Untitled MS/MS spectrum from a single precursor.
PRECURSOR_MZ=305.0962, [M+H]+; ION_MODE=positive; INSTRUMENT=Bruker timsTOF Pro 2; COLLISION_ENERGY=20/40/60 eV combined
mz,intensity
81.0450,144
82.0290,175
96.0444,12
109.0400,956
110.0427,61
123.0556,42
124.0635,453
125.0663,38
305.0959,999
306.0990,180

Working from [M+H]+: M = 305.0962 - 1.0073 = 304.0889 Da.
Taking C15H16N2O3S from the 59 candidates at 10 ppm (+2.5 ppm error, RDBE 9).
Candidate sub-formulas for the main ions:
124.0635 C6H8N2O+, loss of C9H9O2S
123.0556 C6H7N2O+, loss of C9H10O2S
109.0400 C5H5N2O+, loss of C10H12O2S
81.0450 C4H5N2+, loss of C11H12O3S
Substructure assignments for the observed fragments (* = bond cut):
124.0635 *Nc1ccc(OC)nc1
123.0556 *Nc1ccc(OC)nc1
109.0400 *Nc1ccc(O*)nc1
This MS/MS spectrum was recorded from c1nc(OC)ccc1NS(=O)(=O)c1ccc2c(c1)CCC2, which has the formula C15H16N2O3S.
